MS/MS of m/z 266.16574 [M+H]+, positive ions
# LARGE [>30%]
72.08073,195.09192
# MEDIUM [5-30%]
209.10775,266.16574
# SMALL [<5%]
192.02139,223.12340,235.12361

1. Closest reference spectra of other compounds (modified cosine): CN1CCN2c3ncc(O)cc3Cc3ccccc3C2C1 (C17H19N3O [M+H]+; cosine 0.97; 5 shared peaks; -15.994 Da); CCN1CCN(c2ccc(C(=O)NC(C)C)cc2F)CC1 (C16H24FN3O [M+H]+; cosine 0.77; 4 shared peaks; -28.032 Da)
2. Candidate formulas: C17H19N3 (+2.1 ppm), C7H17F2N9 (+3.6 ppm), C9H23N5O2S (+4.6 ppm), C16H24ClN (-4.8 ppm); 5 CHNOPSFCl formulas within 5 ppm
3. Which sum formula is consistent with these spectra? C17H19N3
4. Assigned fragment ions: 209.10775 C14H13N2+; 195.09192 C13H11N2+; 72.08073 C4H10N+
5. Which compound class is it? Organoheterocyclic compounds / Piperazinoazepines
6. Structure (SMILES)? CN1CCN2c3ncccc3Cc3ccccc3C2C1
7. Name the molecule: mirtazapine
8. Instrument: Orbitrap ID-X
9. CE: NCE 30
